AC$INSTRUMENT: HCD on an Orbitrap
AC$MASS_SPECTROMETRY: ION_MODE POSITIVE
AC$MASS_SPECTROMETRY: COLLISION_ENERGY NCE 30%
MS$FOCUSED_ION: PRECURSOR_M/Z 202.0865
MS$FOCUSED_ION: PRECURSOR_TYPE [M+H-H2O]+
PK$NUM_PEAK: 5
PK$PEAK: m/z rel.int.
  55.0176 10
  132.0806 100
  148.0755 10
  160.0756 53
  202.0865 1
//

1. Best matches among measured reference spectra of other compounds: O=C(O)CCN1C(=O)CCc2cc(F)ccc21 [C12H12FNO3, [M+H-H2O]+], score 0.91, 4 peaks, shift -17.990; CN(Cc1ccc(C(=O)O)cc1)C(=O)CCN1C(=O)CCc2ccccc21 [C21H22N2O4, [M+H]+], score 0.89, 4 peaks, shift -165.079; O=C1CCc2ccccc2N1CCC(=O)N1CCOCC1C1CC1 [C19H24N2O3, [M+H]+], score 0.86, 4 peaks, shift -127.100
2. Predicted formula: C12H13NO3
3. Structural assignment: O=C(O)CCN1C(=O)CCc2ccccc21
